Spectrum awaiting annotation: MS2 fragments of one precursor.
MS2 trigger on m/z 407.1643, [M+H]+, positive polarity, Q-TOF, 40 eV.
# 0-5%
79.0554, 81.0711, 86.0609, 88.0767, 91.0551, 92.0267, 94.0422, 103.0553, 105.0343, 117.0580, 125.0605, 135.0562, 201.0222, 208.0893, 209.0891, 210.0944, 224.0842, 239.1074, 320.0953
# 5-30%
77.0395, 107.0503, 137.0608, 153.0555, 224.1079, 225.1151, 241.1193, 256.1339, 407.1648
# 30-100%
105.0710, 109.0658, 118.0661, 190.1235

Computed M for [M+H]+: 407.1643 - 1.0073 = 406.1570
There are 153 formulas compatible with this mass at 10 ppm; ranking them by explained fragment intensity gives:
C19H24FN4O3P 0.0 ppm, 100%
C18H20F2N6O3 +1.3 ppm, 100%
C21H22N6OS -1.4 ppm, 100%
C20H26N2O5S +1.9 ppm, 100%
C20H26N2O5S or C18H20F2N6O3? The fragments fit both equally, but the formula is C20H26N2O5S (+1.9 ppm, RDBE 9).
Taking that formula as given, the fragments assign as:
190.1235 C12H16NO+, loss of C8H11NO4S
137.0608 C8H9O2+, loss of C12H18N2O3S
118.0661 C8H8N+, loss of C12H19NO5S
109.0658 C7H9O+, loss of C13H18N2O4S
107.0503 C7H7O+, loss of C13H20N2O4S
105.0710 C8H9+, loss of C12H18N2O5S
77.0395 C6H5+, loss of C14H22N2O5S; phenyl
Record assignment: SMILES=COc1ccc(OC)c(S(=O)(=O)NCc2ccccc2CN2CCC(O)C2)c1; formula=C20H26N2O5S
